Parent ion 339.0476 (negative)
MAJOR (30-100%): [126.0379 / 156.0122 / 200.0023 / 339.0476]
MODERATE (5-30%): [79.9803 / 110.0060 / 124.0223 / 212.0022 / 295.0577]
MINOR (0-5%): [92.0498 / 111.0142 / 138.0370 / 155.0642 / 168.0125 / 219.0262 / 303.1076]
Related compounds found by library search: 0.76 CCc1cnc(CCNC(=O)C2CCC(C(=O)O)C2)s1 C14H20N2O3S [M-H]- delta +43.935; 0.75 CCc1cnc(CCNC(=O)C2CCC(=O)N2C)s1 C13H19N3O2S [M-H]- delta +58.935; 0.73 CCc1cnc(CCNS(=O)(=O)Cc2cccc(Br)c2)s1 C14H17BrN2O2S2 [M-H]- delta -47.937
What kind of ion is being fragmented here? [M-H]-
From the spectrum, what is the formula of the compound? C14H16N2O4S2
Which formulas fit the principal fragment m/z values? 200.0023 C7H6NO4S-, 156.0122 C6H6NO2S-, 126.0379 C6H8NS-
Any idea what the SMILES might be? CCc1cnc(CCNS(=O)(=O)c2cccc(C(=O)O)c2)s1
Identity: 3-{[2-(5-ethyl-1,3-thiazol-2-yl)ethyl]sulfamoyl}benzoic acid
Which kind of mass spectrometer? Bruker timsTOF Pro 2
CE: stepped 20/40/60 eV
CCS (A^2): 169.0
